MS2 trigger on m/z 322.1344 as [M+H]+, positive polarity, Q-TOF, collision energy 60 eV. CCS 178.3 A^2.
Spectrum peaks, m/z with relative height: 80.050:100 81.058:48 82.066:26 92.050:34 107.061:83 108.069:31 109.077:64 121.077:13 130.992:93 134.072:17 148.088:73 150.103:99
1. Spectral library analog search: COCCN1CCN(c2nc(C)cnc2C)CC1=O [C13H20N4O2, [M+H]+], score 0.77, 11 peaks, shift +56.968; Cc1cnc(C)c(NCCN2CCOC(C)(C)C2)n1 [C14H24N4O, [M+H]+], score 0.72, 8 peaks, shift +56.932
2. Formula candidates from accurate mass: C11H18ClF2N7 (-2.8 ppm), C14H19N5O2S (+3.7 ppm), C7H19F3N7O2P (-5.8 ppm), C13H23NO6S (+7.8 ppm); 44 CHNOPSFCl formulas within 10 ppm
3. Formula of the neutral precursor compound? C14H19N5O2S
4. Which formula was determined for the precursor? C14H20N5O2S+
5. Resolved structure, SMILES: Cc1nc(NS(=O)(=O)c2cn(C(C)C)cn2)cc(C2CC2)n1
